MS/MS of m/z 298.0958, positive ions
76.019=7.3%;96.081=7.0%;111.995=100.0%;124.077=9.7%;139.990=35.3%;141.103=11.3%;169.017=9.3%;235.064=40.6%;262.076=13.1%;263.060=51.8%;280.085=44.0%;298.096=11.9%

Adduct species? [M+H]+. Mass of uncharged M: 297.0880. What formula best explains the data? C13H16ClN3O3. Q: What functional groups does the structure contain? amide; alcohol; pyridine; piperidine; aryl chloride. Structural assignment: n1cc(Cl)ccc1C(=O)N1CCCC(O)(CC(N)=O)C1. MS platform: Bruker timsTOF Pro 2. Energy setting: stepped 20/40/60 eV. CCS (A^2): 162.2.
